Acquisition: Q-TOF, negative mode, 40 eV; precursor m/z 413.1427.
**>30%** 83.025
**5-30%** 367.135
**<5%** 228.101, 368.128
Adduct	[M+HCOO]-
Formula	C17H19F3N4O2
Fragments	83.025 C3H3N2O-
Rdbe	9
Smiles	Cc1nonc1CNC(=O)N1CCC(C)(c2ccc(C(F)(F)F)cc2)C1
